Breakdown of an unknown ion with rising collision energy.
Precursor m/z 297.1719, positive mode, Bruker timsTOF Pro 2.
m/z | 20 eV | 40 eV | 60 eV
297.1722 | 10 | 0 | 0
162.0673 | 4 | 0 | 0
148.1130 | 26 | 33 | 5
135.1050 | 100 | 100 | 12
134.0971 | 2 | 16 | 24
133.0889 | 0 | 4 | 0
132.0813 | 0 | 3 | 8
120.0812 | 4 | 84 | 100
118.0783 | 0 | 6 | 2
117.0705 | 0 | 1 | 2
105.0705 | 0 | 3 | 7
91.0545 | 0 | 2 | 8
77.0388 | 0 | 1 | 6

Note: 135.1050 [C9H13N+] is the top peak at low CE, replaced by 120.0812 [C8H10N+] once the energy is high.
adduct	[M+H]+
fragments	148.1130 C10H14N+, 135.1050 C9H13N+, 134.0971 C9H12N+, 120.0812 C8H10N+
formula	C17H20N4O
smiles	Cc1ccc(C)c(N(C)Cc2cc(-c3cnn(C)c3)no2)c1
